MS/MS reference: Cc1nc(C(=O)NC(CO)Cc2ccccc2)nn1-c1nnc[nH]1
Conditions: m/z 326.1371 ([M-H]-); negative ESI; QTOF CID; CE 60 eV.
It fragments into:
TALL [30-100%]: 107.0369
MEDIUM [5-30%]: 93.0208 149.0585 218.0792
SHORT [0-5%]: 66.0104 80.0257 108.0321
